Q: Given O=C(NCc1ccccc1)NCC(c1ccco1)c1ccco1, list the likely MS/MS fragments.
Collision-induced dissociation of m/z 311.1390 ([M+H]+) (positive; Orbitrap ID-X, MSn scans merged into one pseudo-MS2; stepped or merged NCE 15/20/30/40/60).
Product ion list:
> 30 %	161.0596 [C10H9O2+] 91.0541 [C7H7+] 105.0697 [C8H9+] 79.0541 [C6H7+]
5–30 %	115.0541 [C9H7+] 95.0490 [C6H7O+] 151.0865 [C8H11N2O+] 311.1365
